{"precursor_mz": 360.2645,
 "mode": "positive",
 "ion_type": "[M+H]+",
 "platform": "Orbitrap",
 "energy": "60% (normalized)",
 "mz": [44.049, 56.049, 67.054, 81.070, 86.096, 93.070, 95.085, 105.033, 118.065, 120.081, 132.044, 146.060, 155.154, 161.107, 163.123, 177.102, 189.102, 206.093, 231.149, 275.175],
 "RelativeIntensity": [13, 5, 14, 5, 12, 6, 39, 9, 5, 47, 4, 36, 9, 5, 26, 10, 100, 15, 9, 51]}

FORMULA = C21H33N3O2
SMILES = CC(C)N1CCN(c2ccc(C(=O)NCC3CCCCC3O)cc2)CC1
